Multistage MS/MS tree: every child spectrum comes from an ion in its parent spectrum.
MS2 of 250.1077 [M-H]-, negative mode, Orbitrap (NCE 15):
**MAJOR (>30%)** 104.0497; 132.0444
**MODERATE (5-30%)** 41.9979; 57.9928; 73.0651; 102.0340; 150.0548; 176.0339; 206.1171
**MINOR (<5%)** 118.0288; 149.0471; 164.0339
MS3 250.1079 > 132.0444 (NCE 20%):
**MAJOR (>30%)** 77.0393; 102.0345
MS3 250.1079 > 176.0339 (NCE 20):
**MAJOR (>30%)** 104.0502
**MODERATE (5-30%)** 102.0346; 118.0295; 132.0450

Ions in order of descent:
C13H16NO4- -(C4H10O)-> C9H6NO3-
Question: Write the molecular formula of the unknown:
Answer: C13H17NO4
Question: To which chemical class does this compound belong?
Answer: Organic acids and derivatives > Carboxylic acids and derivatives
Question: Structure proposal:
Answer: CC(C)(C)OC(=O)NC(C(=O)O)c1ccccc1
Question: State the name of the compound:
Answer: Boc-Phg-OH
